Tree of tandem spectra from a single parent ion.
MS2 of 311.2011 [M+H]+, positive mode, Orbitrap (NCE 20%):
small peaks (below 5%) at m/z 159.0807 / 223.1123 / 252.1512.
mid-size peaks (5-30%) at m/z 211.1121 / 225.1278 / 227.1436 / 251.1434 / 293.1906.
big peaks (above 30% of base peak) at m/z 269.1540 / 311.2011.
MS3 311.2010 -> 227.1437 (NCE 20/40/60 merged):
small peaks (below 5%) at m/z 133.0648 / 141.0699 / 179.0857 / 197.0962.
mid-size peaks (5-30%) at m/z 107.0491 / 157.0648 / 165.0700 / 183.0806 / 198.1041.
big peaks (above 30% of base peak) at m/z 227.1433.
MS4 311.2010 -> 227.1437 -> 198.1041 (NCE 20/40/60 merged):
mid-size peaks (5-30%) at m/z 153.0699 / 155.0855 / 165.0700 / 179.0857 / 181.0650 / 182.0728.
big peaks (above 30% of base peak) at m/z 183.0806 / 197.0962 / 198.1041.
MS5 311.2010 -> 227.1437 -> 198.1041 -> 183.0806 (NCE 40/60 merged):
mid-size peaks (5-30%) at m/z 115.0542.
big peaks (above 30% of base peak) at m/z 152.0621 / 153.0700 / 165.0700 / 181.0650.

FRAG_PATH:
C21H27O2+ -(C5H8O)-> C16H19O+ -(C2H5)-> C14H14O+ -(CH3)-> C13H11O+
What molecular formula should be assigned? C21H26O2. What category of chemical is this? Steroids and steroid derivatives / Estrane steroids. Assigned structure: C=CCC1(O)CCC2C3CCC4=CC(=O)CCC4=C3C=CC21C. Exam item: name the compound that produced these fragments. Altrenogest.
